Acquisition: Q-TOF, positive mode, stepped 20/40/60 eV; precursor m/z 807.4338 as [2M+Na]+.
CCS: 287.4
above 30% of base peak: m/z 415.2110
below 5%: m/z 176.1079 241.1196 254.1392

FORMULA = C23H28N4O2
FRAGMENTS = 415.2110 C23H28N4NaO2+
GROUPS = amide; aniline nitrogen; benzene ring; piperidine
SMILES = CC(C(=O)Nc1ccc(N2CCCCC2)cc1C(N)=O)N1CCc2ccccc21
